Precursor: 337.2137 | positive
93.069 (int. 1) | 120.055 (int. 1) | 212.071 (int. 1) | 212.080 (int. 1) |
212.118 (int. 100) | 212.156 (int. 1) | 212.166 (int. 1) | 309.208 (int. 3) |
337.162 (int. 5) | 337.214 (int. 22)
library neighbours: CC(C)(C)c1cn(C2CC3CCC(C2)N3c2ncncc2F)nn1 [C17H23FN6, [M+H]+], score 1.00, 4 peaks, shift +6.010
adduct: [M+H]+
neutral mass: 336.2062
formula: C19H24N6
precursor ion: C19H25N6+
fragments: 212.118 C13H14N3+
groups: nitrile; pyridine; piperidine; pyrrolidine
smiles: CC(C)(C)c1cn(C2CC3CCC(C2)N3c2cccc(C#N)n2)nn1
instrument: Orbitrap ID-X
collision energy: NCE 20
